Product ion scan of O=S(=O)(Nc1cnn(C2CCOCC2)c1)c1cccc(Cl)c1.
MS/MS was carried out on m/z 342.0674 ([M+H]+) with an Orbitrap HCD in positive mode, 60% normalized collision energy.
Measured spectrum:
41.0384:9[C3H5+] 43.0177:47[C2H3O+] 55.0539:51[C4H7+] 56.0366:13 57.0332:9[C3H5O+] 57.0696:47[C4H9+] 65.0382:9[C5H5+] 67.0538:100[C5H7+] 68.0365:4[C3H4N2+] 82.0395:59[C3H4N3+] 83.0475:25[C3H5N3+] 85.0643:15[C5H9O+] 129.0097:6 135.0435:7 139.0053:5 158.9661:16[C6H4ClOS+] 174.9609:3[C6H4ClO2S+] 258.0094:6[C9H9ClN3O2S+]
